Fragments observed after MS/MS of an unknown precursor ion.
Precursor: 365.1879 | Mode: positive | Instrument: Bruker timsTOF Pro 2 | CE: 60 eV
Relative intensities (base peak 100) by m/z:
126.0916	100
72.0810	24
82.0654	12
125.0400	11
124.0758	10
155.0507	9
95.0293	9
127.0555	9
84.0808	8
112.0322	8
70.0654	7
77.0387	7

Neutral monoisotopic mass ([M+H]+): 365.1879 - 1.0073 = 364.1806 Da
58 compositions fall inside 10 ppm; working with C19H25FN2O4 (+2.2 ppm; RDBE 8).
Explaining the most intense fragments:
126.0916 C7H12NO+, loss of C12H14FNO3
125.0400 C7H6FO+, loss of C12H20N2O3
124.0758 C7H10NO+, loss of C12H16FNO3
82.0654 C5H8N+, loss of C14H18FNO4
72.0810 C4H10N+, loss of C15H16FNO4
Fragment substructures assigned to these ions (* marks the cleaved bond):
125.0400 *c1ccc(OC)c(F)c1
82.0654 *C1CCN(*)CC1
72.0810 *N1CCCC1
Identified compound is 2-(3-fluoro-4-methoxyphenoxy)-1-[4-(pyrrolidine-1-carbonyl)piperidin-1-yl]ethan-1-one; C19H25FN2O4; Fc1cc(OCC(=O)N2CCC(C(=O)N3CCCC3)CC2)ccc1OC
